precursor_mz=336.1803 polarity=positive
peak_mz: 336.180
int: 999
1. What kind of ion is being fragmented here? [M+H]+
2. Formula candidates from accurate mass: C18H25NO5 (-0.7 ppm), C19H26FNOS (+3.3 ppm), C11H22FN7O4 (+3.9 ppm), C11H22F5N5O (-4.3 ppm), C19H21N5O (-4.7 ppm); 14 CHNOPSFCl formulas within 5 ppm
3. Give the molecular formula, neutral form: C18H25NO5
4. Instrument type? Orbitrap ID-X
5. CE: 20% (normalized)
